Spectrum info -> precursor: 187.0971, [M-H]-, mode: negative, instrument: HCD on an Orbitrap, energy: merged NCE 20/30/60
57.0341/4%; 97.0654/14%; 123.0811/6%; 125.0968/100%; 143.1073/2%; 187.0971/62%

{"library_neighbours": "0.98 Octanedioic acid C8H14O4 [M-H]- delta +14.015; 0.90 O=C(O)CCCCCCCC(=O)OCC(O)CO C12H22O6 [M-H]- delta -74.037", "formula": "C9H16O4", "fragments": "125.0968 C8H13O-, 123.0811 C8H11O-, 97.0654 C6H9O-", "class": "Fatty acids and conjugates", "np_class": "Fatty acids; Fatty Acids and Conjugates", "smiles": "O=C(O)CCCCCCCC(=O)O", "name": "azelaic acid", "reported_from": "Homo sapiens, Fritillaria monantha, Fritillaria hupehensis"}
